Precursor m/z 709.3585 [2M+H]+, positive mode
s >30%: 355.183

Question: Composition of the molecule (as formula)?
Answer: C21H23FN2O2
Question: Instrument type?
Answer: Bruker timsTOF Pro 2
Question: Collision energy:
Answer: 20 eV
Question: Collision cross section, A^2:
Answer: 271.4
